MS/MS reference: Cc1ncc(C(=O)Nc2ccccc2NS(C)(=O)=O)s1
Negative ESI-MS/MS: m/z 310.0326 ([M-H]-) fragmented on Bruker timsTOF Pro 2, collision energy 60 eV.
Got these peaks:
- 30-100%: 133.040
- 5-30%: 63.963, 78.986, 98.007, 132.033
